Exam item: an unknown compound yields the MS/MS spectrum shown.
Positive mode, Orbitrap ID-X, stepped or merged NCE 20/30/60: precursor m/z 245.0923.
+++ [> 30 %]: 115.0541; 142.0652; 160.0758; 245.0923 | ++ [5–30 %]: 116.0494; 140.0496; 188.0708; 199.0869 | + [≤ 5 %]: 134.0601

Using [M+H]+, the arithmetic 245.0923 - 1.0073 gives 244.0850 Da for M.
My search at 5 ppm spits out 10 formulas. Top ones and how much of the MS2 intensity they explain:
C13H12N2O3 +0.9 ppm, 100%
C11H14F2N2S +1.8 ppm, 20%
C6H18ClN4O2P -2.3 ppm, 37%
The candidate C13H12N2O3 wins on explained fragment intensity; error +0.9 ppm, RDBE 9.
Observed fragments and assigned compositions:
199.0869 C12H11N2O+, loss of formic acid (or H2O + CO) (CH2O2)
142.0652 C10H8N+, loss of C3H5NO3
140.0496 C10H6N+, loss of C3H7NO3
Everything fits Cc1cc(C(=O)NCC(=O)O)nc2ccccc12, a C13H12N2O3 molecule.
